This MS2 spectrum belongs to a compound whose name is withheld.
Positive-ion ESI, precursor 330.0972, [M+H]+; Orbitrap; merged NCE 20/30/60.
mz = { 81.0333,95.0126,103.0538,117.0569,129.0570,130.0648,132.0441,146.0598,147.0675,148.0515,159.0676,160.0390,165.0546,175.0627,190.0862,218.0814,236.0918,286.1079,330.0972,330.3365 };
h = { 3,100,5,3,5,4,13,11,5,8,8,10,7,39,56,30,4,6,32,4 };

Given [M+H]+, one obtains M = 330.0972 - 1.0073 = 329.0899 Da.
34 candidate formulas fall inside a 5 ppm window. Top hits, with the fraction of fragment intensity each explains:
C17H15NO6 0.0 ppm, 100%
C10H15N7O4S -2.1 ppm, 100%
C14H16FNO7 -3.5 ppm, 100%
Rather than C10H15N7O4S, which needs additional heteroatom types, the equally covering C17H15NO6 is selected (0.0 ppm, RDBE 11).
Here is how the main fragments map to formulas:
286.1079 C16H16NO4+, loss of carbon dioxide (CO2)
218.0814 C12H12NO3+, loss of C5H4O3
190.0862 C11H12NO2+, loss of C6H4O4
175.0627 C10H9NO2+, loss of C7H7O4
160.0390 C9H6NO2+, loss of C8H10O4
159.0676 C10H9NO+, loss of C7H7O5
146.0598 C9H8NO+, loss of C8H8O5
129.0570 C9H7N+, loss of C8H9O6
95.0126 C5H3O2+, loss of C12H13NO4
Spectrum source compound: COc1ccc(-c2cc(COC(=O)c3ccco3)no2)cc1OC, C17H15NO6.
